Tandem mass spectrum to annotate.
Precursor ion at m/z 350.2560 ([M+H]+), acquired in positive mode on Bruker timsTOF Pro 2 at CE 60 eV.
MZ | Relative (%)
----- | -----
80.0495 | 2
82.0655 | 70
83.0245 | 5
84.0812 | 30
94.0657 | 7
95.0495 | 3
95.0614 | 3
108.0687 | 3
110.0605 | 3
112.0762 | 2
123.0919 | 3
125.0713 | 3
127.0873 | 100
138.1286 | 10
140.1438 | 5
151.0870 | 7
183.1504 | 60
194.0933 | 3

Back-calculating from [M+H]+, 350.2560 - 1.0073 yields a neutral mass of 349.2487 Da.
My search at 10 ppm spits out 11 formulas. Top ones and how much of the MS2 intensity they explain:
C15H32FN5O3 -0.6 ppm, 89%
C16H36N3O3P -2.0 ppm, 88%
C18H31N5O2 +2.7 ppm, 100%
Consensus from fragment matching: C18H31N5O2 (+2.7 ppm error, RDBE 6).
Key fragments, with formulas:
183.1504 C10H19N2O+, loss of C8H13N3O
151.0870 C8H11N2O+, loss of C10H21N3O
140.1438 C9H18N+, loss of C9H14N4O2
138.1286 C9H16N+, loss of C9H16N4O2
127.0873 C6H11N2O+, loss of C12H21N3O
94.0657 C6H8N+, loss of C12H24N4O2
84.0812 C5H10N+, loss of C13H22N4O2; tetrahydropyridinium (piperidine type)
83.0245 C3H3N2O+, loss of C15H29N3O
82.0655 C5H8N+, loss of C13H24N4O2
Structure: Cc1noc(C2CCN(C(=O)NCC3CCN(CC(C)C)C3)CC2)n1 (C18H31N5O2).
